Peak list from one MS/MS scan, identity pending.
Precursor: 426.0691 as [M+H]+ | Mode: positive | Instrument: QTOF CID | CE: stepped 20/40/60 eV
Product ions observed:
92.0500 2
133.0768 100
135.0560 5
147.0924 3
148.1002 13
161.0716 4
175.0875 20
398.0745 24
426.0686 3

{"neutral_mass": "425.0612", "neutral_losses": "CO (carbon monoxide) to 398.0745", "formula": "C18H17ClFN3O4S", "rdbe": "11", "smiles": "CC(=O)Nc1cc(F)c(S(=O)(=O)N2c3ccccc3NC(=O)C2(C)C)cc1Cl"}
